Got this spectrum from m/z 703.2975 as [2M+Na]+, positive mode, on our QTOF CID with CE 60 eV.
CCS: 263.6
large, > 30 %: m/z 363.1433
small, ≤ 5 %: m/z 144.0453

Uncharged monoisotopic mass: 340.1535. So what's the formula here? C18H20N4O3. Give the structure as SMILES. o1c(C(C)C)nnc1C1CN(C(=O)c2ccc3cc[nH]c3c2)CCO1.
